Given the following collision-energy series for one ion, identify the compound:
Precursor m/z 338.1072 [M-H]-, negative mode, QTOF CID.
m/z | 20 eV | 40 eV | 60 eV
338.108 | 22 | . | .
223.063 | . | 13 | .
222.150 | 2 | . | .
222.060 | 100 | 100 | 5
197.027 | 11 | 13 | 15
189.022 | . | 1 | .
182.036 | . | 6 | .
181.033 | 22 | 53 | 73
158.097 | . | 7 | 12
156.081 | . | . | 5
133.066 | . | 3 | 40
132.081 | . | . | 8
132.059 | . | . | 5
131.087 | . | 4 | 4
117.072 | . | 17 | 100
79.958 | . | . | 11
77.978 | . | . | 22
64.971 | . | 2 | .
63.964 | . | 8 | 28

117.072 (C9H9-) becomes the base peak at high energy, while 222.060 (C11H12NO2S-) holds that role at low energy.
FRAGMENTS	222.060 C11H12NO2S-; 181.033 C9H9O2S-; 117.072 C9H9-; 79.958 O3S-; 77.978 CH2O2S-; 63.964 O2S-
FORMULA	C16H21NO5S
SMILES	CC1(C)CN(S(=O)(=O)c2ccc(C3CC3)cc2)C(C(=O)O)CO1
